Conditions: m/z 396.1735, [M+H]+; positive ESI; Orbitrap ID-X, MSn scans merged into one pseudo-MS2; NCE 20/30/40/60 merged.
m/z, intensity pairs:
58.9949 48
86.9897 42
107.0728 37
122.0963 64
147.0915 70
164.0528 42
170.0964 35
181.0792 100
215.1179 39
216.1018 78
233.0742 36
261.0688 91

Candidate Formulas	C22H25N3O2S (-1.3 ppm), C14H24ClF2N7O2 (+3.6 ppm), C14H23F6N3O3 (+4.7 ppm); 51 CHNOPSFCl formulas within 5 ppm
Formula	C22H25N3O2S
Precursor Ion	C22H26N3O2S+
Fragments	261.0688 C13H13N2O2S+, 216.1018 C13H14NO2+, 181.0792 C9H13N2S+, 147.0915 C9H11N2+, 122.0963 C8H12N+
Smiles	c1(C)cc(C)c(NC(=O)CC2SC(Nc3ccc(C)c(C)c3)=NC2=O)c(C)c1
